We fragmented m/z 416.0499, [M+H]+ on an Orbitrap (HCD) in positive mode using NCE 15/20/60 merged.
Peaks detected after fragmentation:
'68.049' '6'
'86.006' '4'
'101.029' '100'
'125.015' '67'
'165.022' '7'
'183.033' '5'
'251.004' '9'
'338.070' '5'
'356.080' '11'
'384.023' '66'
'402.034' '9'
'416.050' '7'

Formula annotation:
C16H18ClN3O4S2
Canonical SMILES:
COC(=O)c1cn(Cc2ccc(Cl)cc2)nc1S(=O)(=O)N1CCSCC1
